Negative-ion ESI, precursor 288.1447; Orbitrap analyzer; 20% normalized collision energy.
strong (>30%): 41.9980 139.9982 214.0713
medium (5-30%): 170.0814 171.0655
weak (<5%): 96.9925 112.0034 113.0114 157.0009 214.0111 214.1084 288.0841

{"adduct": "[M-H]-", "candidate_formulas": "C12H18F3N5 (+1.9 ppm), C13H23NO6 (-1.9 ppm), C14H24FNO2S (+2.8 ppm); 7 CHNOPSFCl formulas within 5 ppm", "formula": "C13H23NO6", "fragments": "214.0713 C9H12NO5-; 171.0655 C8H11O4-; 170.0814 C8H12NO3-; 139.9982 C5H2NO4-; 112.0034 C4H2NO3-; 41.9980 CNO-", "rdbe": "3", "smiles": "CC(C)(C)OC(=O)NC(CC(=O)O)C(=O)OC(C)(C)C", "name": "Boc-d-asp-otbu"}
